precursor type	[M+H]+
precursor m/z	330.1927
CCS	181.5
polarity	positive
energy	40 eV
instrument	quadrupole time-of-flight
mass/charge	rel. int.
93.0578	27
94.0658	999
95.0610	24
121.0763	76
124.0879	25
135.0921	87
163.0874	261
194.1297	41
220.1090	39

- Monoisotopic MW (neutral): 329.1852
- Precursor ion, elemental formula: C17H24N5O2+
- Main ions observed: 194.1297 C10H16N3O+; 163.0874 C9H11N2O+; 135.0921 C8H11N2+; 121.0763 C7H9N2+; 94.0658 C6H8N+
- Assign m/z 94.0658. C6H8N+
- The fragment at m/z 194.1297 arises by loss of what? C7H8N2O
- Provide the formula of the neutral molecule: C17H23N5O2
- Number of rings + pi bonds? 9
- What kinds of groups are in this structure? amide, lactam, imidazole
- What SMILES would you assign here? CN1C(=O)CCC(C(=O)NCc2ccn(C)c2)C1c1nccn1C
